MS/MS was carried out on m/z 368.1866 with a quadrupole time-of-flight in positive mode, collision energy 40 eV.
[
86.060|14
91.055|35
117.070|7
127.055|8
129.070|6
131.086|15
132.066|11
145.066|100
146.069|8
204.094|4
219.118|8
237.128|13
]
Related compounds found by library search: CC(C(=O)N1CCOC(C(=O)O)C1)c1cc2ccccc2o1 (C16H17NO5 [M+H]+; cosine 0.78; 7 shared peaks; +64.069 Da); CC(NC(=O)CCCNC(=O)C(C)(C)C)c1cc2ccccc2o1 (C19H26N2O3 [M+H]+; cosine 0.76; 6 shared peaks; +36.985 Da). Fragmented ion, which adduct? [M+H]+. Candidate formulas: C22H25NO4 (+2.6 ppm), C19H29NO4S (-6.6 ppm), C13H24F3N7S (+7.4 ppm), C12H26F5N5S (-9.8 ppm); 53 CHNOPSFCl formulas within 10 ppm. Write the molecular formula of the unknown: C22H25NO4. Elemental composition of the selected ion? C22H26NO4+. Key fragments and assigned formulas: 237.128 C17H17O+, 219.118 C17H15+, 145.066 C10H9O+, 132.066 C5H10NO3+, 131.086 C10H11+, 127.055 C10H7+, 91.055 C7H7+, 86.060 C4H8NO+. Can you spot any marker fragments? 91.055 = benzyl/tropylium. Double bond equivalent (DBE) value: 11. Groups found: carboxylic acid; amide; benzene ring; morpholine. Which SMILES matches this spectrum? O=C(O)C1COCCN1C(=O)CC(Cc1ccccc1)Cc1ccccc1.
